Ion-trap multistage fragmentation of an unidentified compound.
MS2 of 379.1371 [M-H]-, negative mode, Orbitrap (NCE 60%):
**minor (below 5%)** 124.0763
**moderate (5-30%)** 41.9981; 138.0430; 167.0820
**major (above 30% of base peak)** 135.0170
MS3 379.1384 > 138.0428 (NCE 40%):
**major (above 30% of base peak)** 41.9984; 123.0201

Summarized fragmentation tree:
C18H18F3N4O2- -(C12H12F3N2)-> C6H6N2O2-
FORMULA	C18H19F3N4O2
SMILES	CNC(=O)C1(NC(=O)c2cccc(-n3nccc3C(F)(F)F)c2)CCCC1
